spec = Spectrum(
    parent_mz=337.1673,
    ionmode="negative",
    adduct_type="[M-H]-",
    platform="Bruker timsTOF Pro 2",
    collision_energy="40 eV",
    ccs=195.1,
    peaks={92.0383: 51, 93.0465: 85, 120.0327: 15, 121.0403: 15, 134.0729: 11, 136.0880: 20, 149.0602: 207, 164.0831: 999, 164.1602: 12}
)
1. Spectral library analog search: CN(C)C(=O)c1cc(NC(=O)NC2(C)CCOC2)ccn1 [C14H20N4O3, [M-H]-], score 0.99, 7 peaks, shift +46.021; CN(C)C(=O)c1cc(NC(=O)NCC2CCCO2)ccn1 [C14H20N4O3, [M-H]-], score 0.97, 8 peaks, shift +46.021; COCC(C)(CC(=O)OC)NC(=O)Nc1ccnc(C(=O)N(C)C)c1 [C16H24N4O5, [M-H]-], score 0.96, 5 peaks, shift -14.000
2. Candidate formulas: C19H22N4O2 (+0.9 ppm), C11H23F5N4O2 (+1.4 ppm), C15H30O6S (-5.1 ppm), C15H28ClFN2O3 (-7.9 ppm), C16H26N4O2S (-9.1 ppm); 39 CHNOPSFCl formulas within 10 ppm
3. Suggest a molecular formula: C19H22N4O2
4. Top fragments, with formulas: 164.0831 C8H10N3O-; 93.0465 C5H5N2-; 92.0383 C5H4N2-
5. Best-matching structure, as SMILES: CN(C)C(=O)c1cc(NC(=O)NC(c2ccccc2)C2CC2)ccn1
